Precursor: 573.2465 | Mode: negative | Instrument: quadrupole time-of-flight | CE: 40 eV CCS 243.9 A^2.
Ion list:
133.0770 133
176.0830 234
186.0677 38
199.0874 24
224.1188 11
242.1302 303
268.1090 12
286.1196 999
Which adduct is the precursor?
[2M-H]-
Exact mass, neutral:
287.1270
Predicted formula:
C15H17N3O3
Q: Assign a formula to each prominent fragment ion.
286.1196 C15H16N3O3-; 242.1302 C14H16N3O-; 176.0830 C9H10N3O-
Enter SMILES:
Cc1nc(C2CC2)ncc1C(=O)NC1CC2(C(=O)O)CC12
